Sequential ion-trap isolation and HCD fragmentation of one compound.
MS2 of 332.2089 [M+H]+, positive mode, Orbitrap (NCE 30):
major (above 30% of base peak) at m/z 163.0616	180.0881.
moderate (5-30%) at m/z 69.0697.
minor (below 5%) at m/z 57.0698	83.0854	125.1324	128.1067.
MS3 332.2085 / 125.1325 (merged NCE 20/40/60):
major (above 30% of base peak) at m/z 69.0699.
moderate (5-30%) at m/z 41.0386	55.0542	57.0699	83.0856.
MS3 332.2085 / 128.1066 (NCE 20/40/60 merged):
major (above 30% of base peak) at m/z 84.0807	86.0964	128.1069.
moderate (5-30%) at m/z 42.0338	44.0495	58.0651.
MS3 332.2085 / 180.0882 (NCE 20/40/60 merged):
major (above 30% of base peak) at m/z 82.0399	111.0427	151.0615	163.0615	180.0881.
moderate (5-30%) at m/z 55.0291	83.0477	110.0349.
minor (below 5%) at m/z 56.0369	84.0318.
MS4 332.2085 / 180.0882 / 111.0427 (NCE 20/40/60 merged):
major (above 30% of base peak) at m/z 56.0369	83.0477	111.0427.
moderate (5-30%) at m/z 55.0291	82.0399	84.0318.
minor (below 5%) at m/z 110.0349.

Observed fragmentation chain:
C17H26N5O2+, minus C8H9N5O2 gives C9H17+
C17H26N5O2+, minus C10H12N4O gives C7H14NO+
C17H26N5O2+, minus C10H16O gives C7H10N5O+
Write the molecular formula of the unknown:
C17H25N5O2
SMILES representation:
CC(C)C1CCC(C(=O)NCCc2nnc3c(=O)[nH]ccn23)CC1
